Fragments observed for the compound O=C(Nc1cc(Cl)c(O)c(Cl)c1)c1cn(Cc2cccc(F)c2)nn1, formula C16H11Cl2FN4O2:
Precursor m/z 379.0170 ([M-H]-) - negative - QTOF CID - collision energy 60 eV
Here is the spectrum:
strong (>30%): 95.0303 [C6H4F-] 185.9520 [C7H2Cl2NO-] 204.9811
medium (5-30%): 65.9988 100.0191 114.0217 120.0254 142.0176 174.9606 176.9857 184.0266 198.9592
weak (<5%): 75.0235 [C6H3-] 113.0149 115.0059 121.0445 127.0031 148.0561 175.0427
Collision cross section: 174.2
